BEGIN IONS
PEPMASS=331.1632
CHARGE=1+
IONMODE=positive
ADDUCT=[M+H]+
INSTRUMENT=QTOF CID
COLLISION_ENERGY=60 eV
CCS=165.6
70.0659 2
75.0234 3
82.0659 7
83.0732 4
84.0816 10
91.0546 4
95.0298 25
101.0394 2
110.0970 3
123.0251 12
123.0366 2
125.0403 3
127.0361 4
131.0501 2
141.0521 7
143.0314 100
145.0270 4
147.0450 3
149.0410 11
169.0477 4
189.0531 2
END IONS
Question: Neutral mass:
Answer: 330.1555
Question: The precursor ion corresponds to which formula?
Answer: C16H22F3N2O2+
Question: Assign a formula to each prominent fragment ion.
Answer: 145.0270 C7H4F3+; 91.0546 C7H7+; 84.0816 C5H10N+; 83.0732 C5H9N+; 82.0659 C5H8N+
Question: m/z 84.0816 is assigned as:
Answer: C5H10N+
Question: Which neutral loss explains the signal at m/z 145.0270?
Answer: C9H18N2O2
Question: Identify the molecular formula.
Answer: C16H21F3N2O2
Question: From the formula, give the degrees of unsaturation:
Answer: 6
Question: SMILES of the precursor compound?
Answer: C1CC(NC)CCN1C(=O)C(C)Oc1ccccc1C(F)(F)F
